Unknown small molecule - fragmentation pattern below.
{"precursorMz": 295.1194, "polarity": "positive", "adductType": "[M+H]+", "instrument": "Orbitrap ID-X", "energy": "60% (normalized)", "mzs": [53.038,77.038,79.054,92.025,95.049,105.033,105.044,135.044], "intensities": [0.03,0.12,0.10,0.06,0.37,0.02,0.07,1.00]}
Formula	C16H14N4O2
Smiles	O=C(Nc1cn[nH]c1-c1ccccn1)c1ccccc1OC
